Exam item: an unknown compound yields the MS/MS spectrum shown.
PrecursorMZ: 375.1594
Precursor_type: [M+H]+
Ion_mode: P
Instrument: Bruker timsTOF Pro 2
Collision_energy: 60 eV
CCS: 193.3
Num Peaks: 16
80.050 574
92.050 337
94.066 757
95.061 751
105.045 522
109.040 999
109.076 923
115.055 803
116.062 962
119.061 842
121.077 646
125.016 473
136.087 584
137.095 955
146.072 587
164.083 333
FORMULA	C19H23ClN4O2
SMILES	Cn1cc(C2(C)CN(C(=O)NC3CC3c3ccc(Cl)cc3)CCO2)cn1
